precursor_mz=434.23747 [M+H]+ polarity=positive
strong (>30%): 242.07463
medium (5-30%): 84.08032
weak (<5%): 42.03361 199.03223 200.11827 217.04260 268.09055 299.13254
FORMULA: C25H31N5S
FRAGMENTS: 268.09055 C15H14N3S+, 242.07463 C13H12N3S+, 84.08032 C5H10N+
RDBE: 13
NAME: 3-[4-METHYL-2-(4-METHYLPIPERAZIN-1-YL)QUINOLIN-6-YL]-1-[2-(3-METHYLPHENYL)ETHYL]THIOUREA
SMILES: Cc1cccc(CCNC(=S)Nc2ccc3nc(N4CCN(C)CC4)cc(C)c3c2)c1
INSTRUMENT: Orbitrap ID-X
COLLISION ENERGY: NCE 60
